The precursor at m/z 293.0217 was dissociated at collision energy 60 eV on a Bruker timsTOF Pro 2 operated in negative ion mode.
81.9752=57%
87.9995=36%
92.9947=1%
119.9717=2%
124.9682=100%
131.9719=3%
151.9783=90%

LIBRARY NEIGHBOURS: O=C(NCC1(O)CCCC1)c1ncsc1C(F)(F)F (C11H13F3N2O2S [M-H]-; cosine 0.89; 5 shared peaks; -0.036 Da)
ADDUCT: [M-H]-
FORMULA: C10H9F3N2O3S
SMILES: O=C(NCC1(C(=O)O)CC1)c1ncsc1C(F)(F)F
